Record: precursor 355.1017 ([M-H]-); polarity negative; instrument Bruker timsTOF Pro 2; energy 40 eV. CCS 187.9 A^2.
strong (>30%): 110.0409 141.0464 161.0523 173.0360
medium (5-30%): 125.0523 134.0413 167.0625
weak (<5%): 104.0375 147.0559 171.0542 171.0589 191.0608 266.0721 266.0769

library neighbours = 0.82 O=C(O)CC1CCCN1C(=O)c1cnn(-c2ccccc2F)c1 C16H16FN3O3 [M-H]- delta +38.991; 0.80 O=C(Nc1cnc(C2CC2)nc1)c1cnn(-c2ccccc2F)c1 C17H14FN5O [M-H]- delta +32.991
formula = C18H14F2N4O2
smiles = c1cccc(F)c1-n1cc(C(=O)Nc2ccc(F)c(NC(C)=O)c2)cn1
